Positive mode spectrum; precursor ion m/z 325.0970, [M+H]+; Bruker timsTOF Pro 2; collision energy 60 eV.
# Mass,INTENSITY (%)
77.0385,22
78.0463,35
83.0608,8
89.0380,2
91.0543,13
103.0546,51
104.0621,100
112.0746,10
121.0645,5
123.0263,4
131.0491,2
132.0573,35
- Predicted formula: C13H16N4O4S
- PRECURSOR_FORMULA: C13H17N4O4S+
- What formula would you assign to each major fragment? 121.0645 C8H9O+; 104.0621 C8H8+; 103.0546 C8H7+; 91.0543 C7H7+; 77.0385 C6H5+
- Telltale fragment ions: 77.0385 = phenyl
- What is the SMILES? Cc1cc(C)c(S(=O)(=O)Nc2nnn(C)c2C)cc1C(=O)O
